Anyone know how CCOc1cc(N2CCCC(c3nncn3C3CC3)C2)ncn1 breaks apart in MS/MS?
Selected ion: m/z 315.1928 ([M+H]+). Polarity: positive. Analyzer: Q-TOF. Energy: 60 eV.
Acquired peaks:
178.099/34.4%[C9H12N3O+]  176.119/46.9%[C10H14N3+]  160.088/49.9%[C9H10N3+]  150.067/39.2%[C7H8N3O+]  138.067/45.6%[C6H8N3O+]  136.088/100.0%[C7H10N3+]  134.072/78.1%[C7H8N3+]  122.072/68.2%[C6H8N3+]  120.057/57.1%[C6H6N3+]  108.057/27.5%[C5H6N3+]  96.056/43.6%[C4H6N3+]  95.025/31.9%[C4H3N2O+]
Ion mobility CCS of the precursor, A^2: 173.3
